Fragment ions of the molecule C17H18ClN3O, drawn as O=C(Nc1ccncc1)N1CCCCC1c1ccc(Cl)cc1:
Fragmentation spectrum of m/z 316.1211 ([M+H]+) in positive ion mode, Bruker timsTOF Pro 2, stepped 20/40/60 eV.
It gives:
x = np.array([95.0604,115.0545,116.0621,121.0400,125.0156,142.0780,151.0316,196.0890,222.0688,316.1216])
rel_int = np.array([0.16,0.08,0.09,1.00,0.31,0.04,0.09,0.49,0.10,0.16])
ion = ["C5H7N2+","C9H7+","C9H8+","C6H5N2O+","C7H6Cl+","C11H10+","C9H8Cl+","C11H15ClN+","C12H13ClNO+","C17H19ClN3O+"]
Ion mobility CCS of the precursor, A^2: 175.1
